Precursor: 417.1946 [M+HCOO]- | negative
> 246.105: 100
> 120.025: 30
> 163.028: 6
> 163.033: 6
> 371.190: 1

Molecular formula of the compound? C20H25FN4O2. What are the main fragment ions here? 246.105 C13H13FN3O-, 163.033 C8H4FN2O-, 120.025 C7H3FN-. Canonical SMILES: N#Cc1cc(C(=O)N2CCC(NC(=O)NC3CCCCC3)CC2)ccc1F. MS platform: Bruker timsTOF Pro 2. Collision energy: 40 eV. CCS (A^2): 207.9.
